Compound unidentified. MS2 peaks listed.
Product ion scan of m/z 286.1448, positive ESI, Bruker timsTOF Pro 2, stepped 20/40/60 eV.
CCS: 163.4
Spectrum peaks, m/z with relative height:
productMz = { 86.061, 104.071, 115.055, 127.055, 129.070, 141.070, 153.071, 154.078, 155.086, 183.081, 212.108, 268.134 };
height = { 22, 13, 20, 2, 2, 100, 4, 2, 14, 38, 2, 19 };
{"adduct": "[M+H]+", "formula": "C17H19NO3", "smiles": "c1c(CCC(=O)NCC(C)C(=O)O)ccc2ccccc12"}
